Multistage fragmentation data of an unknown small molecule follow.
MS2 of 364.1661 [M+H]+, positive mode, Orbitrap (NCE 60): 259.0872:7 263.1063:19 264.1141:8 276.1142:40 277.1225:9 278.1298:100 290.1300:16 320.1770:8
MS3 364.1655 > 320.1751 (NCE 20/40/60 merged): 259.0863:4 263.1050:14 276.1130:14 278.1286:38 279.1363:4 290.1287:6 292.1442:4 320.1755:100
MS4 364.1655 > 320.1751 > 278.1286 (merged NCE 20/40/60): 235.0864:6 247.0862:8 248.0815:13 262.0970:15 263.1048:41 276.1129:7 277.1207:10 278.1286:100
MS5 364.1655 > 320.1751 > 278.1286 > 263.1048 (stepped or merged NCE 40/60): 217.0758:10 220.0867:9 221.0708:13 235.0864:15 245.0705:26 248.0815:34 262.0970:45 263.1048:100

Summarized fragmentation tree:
C21H22N3O3+ -(CO2)-> C20H22N3O+ -(C3H6)-> C17H16N3O+ -(CH3)-> C16H13N3O+
Formula	C21H21N3O3
Class	Quinolines and derivatives / Quinoline carboxylic acids
Smiles	CNc1ncc(-c2ccc3c(=O)c(C(=O)O)cn(C4CC4)c3c2C)cc1C
Name	Ozenoxacin
